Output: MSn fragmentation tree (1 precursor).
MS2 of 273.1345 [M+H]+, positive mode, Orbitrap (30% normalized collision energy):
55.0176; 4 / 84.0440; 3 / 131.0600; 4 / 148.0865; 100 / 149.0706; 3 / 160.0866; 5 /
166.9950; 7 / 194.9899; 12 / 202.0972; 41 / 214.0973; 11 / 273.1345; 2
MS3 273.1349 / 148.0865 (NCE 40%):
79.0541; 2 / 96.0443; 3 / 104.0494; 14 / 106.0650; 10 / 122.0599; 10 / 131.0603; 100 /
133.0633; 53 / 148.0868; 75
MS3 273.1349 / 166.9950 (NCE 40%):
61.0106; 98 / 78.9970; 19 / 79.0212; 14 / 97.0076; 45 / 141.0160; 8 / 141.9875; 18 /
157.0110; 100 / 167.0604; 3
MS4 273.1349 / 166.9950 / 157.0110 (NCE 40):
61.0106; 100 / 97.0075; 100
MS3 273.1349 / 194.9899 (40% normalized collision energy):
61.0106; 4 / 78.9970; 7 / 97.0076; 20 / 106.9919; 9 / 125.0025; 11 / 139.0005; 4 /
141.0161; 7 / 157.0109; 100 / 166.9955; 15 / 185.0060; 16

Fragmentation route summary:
C14H17N4O2+, minus C6H7NO2 gives C8H10N3+
- What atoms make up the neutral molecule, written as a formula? C14H16N4O2
- Can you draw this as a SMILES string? CCc1cccnc1-c1noc(C2CN(C(C)=O)C2)n1
